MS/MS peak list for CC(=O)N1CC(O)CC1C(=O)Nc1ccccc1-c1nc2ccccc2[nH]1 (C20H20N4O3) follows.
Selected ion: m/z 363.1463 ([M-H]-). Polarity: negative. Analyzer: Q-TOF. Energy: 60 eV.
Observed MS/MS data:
Large: m/z 208.088
Medium: m/z 191.062; 218.072
Small: m/z 207.081; 234.068
CCS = 188.0
